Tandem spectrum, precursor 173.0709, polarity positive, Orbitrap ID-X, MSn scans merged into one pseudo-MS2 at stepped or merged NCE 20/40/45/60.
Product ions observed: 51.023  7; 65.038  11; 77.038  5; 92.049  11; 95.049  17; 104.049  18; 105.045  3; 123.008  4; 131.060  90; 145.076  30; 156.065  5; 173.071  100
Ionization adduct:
[M+H-H2O]+
Best-fit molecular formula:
C10H10N2O2
Signature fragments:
77.038 = phenyl
Ontology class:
Organoheterocyclic compounds > Benzimidazoles
Proposed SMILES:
c1ccc2nc(CCC(=O)O)[nH]c2c1
Putative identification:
Procodazole
